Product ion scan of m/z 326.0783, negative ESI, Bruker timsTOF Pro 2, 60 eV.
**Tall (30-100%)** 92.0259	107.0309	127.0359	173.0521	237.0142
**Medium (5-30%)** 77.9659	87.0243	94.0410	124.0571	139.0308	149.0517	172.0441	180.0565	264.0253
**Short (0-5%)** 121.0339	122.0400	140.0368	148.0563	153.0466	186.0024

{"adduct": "[M-H]-", "formula": "C14H15F2N3O2S", "fragments": "127.0359 C7H5F2-; 92.0259 C4H2N3-; 77.9659 NO2S-", "smiles": "c12nccn1C(C)CC2NS(=O)(=O)c1cc(C)c(F)cc1F", "name": "2,4-difluoro-5-methyl-N-{5-methyl-5H,6H,7H-pyrrolo[1,2-a]imidazol-7-yl}benzene-1-sulfonamide"}
